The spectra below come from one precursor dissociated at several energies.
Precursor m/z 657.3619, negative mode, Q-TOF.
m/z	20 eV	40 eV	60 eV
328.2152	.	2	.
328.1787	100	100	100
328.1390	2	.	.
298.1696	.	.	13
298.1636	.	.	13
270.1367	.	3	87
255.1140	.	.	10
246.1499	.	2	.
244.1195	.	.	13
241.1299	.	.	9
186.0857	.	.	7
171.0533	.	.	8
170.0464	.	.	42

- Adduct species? [2M-H]-
- Assign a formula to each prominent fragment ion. 328.1787 C17H22N5O2-; 298.1696 C16H20N5O-; 270.1367 C14H16N5O-; 244.1195 C12H14N5O-
- Give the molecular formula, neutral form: C17H23N5O2
- Molecular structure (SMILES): OCC1CC(Nc2nc3cccnc3nc2NC2CC(CO)C2)C1
